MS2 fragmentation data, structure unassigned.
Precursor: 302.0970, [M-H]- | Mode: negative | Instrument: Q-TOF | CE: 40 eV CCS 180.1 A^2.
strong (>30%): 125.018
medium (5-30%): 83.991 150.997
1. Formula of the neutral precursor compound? C15H17N3O2S
2. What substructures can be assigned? urea, benzene ring, thiazole
3. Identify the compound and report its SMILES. C1Cc2nc(NC(=O)NCc3cccc(C)c3)sc2CO1
